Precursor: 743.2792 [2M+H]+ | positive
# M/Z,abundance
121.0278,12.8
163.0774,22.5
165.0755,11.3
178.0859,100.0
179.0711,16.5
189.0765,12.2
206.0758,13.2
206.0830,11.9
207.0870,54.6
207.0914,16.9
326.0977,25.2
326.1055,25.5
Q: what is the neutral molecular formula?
C20H21NO6
SMILES:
CCOC(=O)c1ccc(OCC(=O)Nc2ccc3c(c2)OCCCO3)cc1
Identify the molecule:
ethyl 4-{[(3,4-dihydro-2H-1,5-benzodioxepin-7-yl)carbamoyl]methoxy}benzoate
MS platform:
Bruker timsTOF Pro 2
Energy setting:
60 eV
Collision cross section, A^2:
280.5
